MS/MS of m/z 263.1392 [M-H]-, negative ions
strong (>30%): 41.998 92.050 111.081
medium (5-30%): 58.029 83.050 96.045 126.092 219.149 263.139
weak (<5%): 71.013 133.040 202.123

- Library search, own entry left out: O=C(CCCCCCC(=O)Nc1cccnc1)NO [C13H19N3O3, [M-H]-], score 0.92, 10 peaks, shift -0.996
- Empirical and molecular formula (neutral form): C14H20N2O3
- Identify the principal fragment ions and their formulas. 219.149 C13H19N2O-, 126.092 C7H12NO-, 111.081 C7H11O-, 96.045 C5H6NO-, 92.050 C6H6N-, 83.050 C5H7O-, 58.029 C2H4NO-, 41.998 CNO-
- Class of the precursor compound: Benzenoids > Benzene and substituted derivatives
- Biosynthetic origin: Amino acids and Peptides; Small peptides
- Propose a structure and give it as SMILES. O=C(CCCCCCC(=O)Nc1ccccc1)NO
- Compound: Vorinostat
- Instrument: Orbitrap ID-X
- Which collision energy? NCE 30
